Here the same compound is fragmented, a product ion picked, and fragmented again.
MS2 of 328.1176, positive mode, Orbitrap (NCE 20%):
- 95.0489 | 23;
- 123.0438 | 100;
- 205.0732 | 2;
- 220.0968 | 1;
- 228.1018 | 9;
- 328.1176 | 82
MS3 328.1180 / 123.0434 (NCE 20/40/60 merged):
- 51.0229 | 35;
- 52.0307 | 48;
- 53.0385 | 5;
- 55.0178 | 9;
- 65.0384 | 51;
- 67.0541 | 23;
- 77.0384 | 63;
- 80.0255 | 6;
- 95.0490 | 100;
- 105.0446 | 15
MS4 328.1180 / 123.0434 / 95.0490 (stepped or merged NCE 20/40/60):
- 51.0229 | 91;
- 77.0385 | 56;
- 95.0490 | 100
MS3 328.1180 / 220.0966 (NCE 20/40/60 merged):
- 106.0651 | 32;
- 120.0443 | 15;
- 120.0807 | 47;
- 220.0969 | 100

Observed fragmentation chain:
C18H18NO5+, minus C11H11NO3 gives C7H7O2+, minus CO gives C6H7O+
How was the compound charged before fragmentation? [M+H]+
What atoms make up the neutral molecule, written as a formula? C18H17NO5
Can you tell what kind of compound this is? Diphenylethers
Structure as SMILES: COc1ccccc1Oc1ccc(N2CC(C(=O)O)CC2=O)cc1
